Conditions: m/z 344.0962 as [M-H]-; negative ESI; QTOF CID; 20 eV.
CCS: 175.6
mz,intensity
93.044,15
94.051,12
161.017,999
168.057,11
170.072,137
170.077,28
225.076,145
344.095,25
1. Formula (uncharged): C16H13F2N5O2
2. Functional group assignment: amide; pyridine; imidazole
3. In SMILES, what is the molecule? O=C(c1ocnc1C(F)F)N1CCc2nc[nH]c2C1c1cccnc1
